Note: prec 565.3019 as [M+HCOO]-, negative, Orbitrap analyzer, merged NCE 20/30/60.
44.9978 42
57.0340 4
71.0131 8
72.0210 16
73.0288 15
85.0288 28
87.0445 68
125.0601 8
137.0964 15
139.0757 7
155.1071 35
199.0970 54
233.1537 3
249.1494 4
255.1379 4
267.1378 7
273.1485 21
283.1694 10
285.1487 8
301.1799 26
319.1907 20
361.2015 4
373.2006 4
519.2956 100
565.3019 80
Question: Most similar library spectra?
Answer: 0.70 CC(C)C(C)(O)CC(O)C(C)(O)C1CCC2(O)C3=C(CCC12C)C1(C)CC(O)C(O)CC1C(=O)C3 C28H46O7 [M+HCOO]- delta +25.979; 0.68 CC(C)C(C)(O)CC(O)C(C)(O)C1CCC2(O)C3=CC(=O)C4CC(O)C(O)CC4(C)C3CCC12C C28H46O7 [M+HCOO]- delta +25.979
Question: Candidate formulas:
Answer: C25H40F4N4O3 (+0.1 ppm), C29H44O8 (+0.2 ppm), C27H44ClF3N2O2 (-1.2 ppm), C22H41FN6O7 (+3.1 ppm), C25H43F3N4O2S (-4.2 ppm); 85 CHNOPSFCl formulas within 5 ppm
Question: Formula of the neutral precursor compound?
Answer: C29H44O8
Question: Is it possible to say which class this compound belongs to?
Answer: Triterpenoids
Question: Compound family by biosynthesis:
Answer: Terpenoids; Steroids; Ecdysteroids
Question: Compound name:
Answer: Cyasterone
Question: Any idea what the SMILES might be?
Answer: CC1OC(=O)C(C)C1CC(O)C(C)(O)C1CCC2(O)C3=CC(=O)C4CC(O)C(O)CC4(C)C3CCC12C
Question: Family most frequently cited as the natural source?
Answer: Lamiaceae
